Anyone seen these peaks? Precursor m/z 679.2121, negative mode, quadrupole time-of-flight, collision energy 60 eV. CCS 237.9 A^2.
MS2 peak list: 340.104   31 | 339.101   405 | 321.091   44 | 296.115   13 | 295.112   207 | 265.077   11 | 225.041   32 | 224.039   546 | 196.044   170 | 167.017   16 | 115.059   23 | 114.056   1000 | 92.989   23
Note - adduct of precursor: [2M-H]-. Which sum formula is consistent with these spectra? C15H20N2O5S. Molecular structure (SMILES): CNS(=O)(=O)c1ccc(CCC(=O)N2CCCC2C(=O)O)cc1.
